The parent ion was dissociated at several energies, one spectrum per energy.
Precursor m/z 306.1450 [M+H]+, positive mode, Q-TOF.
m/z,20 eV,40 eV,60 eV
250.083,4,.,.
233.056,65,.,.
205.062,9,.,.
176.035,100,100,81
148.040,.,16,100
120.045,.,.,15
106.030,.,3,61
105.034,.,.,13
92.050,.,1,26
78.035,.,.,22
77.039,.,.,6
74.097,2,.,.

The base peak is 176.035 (C9H6NO3+) when the collision energy is low and 148.040 (C8H6NO2+) when it is high.
{"formula": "C15H19N3O4", "smiles": "CC(C)(C)NC(=O)CNC(=O)c1ccc2c(c1)NC(=O)CO2"}
